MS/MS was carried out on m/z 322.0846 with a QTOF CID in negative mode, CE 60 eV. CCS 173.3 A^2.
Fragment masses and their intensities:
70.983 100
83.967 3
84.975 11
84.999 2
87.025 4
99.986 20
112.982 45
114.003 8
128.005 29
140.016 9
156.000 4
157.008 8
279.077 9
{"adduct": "[M-H]-", "formula": "C12H16F3N3O2S", "groups": "amide, tertiary amine, piperidine, thiazole, trifluoromethyl", "smiles": "CN(C(=O)c1csc(=O)[nH]1)C1CCN(CC(F)(F)F)CC1"}
